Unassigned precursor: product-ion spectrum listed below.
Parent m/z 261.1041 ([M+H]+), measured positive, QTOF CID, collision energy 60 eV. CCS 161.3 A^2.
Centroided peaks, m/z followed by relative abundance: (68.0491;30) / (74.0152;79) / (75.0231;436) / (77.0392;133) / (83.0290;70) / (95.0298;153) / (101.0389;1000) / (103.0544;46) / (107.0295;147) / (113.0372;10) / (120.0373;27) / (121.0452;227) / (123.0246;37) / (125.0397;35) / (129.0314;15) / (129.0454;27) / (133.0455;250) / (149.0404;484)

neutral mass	260.0961
precursor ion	C14H14FN2O2+
fragments	149.0404 C9H6FO+, 133.0455 C9H6F+, 121.0452 C8H6F+, 107.0295 C7H4F+, 101.0389 C8H5+, 95.0298 C6H4F+, 75.0231 C6H3+, 74.0152 C6H2+
formula	C14H13FN2O2
rdbe	9
smiles	Fc1ccc2c(c1)C=C(C(=O)NCC(C)C#N)CO2
